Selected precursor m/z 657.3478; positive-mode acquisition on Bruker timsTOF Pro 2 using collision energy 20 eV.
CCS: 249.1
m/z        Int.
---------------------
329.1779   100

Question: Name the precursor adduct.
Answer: [2M+H]+
Question: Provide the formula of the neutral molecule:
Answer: C18H21FN4O
